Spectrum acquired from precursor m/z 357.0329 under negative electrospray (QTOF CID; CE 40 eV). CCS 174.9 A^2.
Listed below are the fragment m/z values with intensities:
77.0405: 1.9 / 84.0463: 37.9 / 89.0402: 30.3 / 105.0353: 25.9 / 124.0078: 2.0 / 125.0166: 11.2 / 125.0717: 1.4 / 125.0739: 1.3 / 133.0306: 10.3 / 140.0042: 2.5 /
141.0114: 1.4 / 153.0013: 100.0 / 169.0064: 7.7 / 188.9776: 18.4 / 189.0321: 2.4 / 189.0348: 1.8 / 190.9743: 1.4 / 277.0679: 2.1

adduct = [M-H]-
candidate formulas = C15H10F4N2O2S (+0.7 ppm), C14H15ClN2O5S (+3.2 ppm), C10H8F6N6S (-9.4 ppm); 164 CHNOPSFCl formulas within 10 ppm
formula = C14H15ClN2O5S
groups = carboxylic acid; sulfonamide; benzene ring; aryl chloride
name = 3-chloro-5-[(5-ethyl-3-methyl-1,2-oxazol-4-yl)sulfamoyl]-2-methylbenzoic acid
smiles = CCc1onc(C)c1NS(=O)(=O)c1cc(Cl)c(C)c(C(=O)O)c1
